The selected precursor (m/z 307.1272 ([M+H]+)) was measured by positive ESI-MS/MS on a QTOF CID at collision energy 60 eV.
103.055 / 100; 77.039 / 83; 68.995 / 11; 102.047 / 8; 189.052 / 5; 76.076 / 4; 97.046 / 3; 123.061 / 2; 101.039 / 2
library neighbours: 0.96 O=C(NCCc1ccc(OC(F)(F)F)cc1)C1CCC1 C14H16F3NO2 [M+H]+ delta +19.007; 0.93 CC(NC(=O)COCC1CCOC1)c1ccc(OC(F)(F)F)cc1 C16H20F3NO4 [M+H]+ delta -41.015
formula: C13H17F3N2O3
diagnostic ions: 77.039 = phenyl
smiles: CC(NC(=O)N(C)CCO)c1ccc(OC(F)(F)F)cc1
